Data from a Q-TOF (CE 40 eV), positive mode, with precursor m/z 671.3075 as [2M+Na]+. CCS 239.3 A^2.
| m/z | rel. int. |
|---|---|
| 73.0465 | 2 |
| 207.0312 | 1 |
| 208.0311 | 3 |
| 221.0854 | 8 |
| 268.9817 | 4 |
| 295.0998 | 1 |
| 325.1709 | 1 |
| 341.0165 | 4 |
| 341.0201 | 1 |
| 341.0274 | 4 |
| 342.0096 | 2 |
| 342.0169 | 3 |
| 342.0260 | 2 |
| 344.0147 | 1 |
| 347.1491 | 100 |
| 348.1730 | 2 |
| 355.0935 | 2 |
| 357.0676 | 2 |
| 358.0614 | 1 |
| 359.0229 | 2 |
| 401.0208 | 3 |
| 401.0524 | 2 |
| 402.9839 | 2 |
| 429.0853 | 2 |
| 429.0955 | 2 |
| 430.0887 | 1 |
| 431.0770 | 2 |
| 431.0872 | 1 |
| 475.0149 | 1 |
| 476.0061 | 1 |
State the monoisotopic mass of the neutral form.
324.1586
Candidate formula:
C18H20N4O2
RDBE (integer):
11
Suggested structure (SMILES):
CN1CCC(NC(=O)c2ccccc2NCc2cccnc2)C1=O
